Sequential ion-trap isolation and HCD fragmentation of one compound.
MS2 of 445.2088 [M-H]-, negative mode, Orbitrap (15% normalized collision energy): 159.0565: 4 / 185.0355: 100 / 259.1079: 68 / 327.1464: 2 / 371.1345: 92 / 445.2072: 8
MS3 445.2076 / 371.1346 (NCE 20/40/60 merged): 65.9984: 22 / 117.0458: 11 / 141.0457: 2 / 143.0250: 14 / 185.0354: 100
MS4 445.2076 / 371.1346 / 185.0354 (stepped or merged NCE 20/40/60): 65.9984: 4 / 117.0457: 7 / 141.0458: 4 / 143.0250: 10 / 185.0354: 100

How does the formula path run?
C22H29N4O6-, minus C4H10O gives C18H19N4O5-, minus C8H14N2O3 gives C10H5N2O2-
Based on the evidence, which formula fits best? C22H30N4O6
Likely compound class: Benzenoids > Benzene and substituted derivatives > Phenylcarbamic acid esters
Connectivity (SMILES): CC(C)(C)OC(=O)Nc1ccc(-c2cc(C(=O)NCCCCCCC(=O)NO)no2)cc1
